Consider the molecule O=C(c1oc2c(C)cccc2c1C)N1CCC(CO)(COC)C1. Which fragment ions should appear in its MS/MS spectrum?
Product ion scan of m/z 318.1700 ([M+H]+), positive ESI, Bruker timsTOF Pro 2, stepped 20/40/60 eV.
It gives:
91.0547|94
96.0815|45
115.0547|179
117.0704|162
128.1074|24
145.0652|22
172.0975|24
173.0606|999
318.1703|480
CCS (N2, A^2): 175.1
